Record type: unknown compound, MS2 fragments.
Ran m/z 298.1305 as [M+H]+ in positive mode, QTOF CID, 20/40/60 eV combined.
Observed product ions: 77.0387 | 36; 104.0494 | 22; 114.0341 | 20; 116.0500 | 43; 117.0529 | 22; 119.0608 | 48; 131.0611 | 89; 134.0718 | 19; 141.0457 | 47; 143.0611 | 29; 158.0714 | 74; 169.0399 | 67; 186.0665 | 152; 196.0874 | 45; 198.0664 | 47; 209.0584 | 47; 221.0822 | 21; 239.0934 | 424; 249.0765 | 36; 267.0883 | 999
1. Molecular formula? C15H15N5O2
2. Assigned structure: CNC(=O)CCc1nc2c(cnn2-c2ccccc2)c(=O)[nH]1
